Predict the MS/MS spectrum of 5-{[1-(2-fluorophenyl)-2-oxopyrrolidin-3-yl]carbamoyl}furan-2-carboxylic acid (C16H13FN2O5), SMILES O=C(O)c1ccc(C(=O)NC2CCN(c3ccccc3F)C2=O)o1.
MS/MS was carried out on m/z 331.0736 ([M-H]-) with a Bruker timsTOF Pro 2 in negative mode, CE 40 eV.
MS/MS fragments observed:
- high: 93.034 94.028 110.024 116.050 118.032 120.045 136.037 136.041 150.058 171.057 204.090
- mid: 108.046 117.047 148.059 149.010 219.061
CCS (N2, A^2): 184.6
